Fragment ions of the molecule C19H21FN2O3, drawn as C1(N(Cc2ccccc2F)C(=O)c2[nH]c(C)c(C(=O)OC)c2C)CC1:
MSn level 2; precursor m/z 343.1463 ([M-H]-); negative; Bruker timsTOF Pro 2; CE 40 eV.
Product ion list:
M/Z	abundance	Annotation
116.051	0.36	C8H6N-
133.089	0.12	C9H11N-
137.048	0.14	C7H7NO2-
149.048	0.14	C8H7NO2-
151.064	1.00	C8H9NO2-
179.058	0.18	C9H9NO3-
208.077	0.33
213.093	0.33
240.104	0.17
264.128	0.11
267.090	0.12
268.098	0.26	C16H14NO3-
